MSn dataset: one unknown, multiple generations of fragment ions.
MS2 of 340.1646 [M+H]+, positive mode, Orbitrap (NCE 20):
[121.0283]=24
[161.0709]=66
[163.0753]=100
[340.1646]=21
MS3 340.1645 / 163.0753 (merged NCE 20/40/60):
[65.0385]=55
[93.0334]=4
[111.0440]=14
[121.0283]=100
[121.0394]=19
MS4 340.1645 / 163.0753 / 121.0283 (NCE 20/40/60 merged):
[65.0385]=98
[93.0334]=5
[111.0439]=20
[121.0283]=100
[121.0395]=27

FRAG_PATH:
C19H22N3O3+, minus C9H11N3O gives C10H11O2+, minus C3H6 gives C7H5O2+
formula: C19H21N3O3
smiles: CC(C)Oc1ccc(C(=O)NCc2cc(-c3ccco3)n(C)n2)cc1
